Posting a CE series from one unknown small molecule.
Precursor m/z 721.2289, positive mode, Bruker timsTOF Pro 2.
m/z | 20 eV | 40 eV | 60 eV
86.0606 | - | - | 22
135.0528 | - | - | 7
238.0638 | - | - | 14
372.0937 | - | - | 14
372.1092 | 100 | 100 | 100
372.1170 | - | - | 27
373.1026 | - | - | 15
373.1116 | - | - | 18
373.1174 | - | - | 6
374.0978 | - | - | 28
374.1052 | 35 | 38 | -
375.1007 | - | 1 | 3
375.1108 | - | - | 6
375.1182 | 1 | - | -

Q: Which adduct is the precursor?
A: [2M+Na]+
Q: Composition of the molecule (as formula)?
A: C17H20ClN3O3
Q: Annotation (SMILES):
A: c1ccc(CC(=O)N2CCOCC2c2noc(C(C)C)n2)cc1Cl
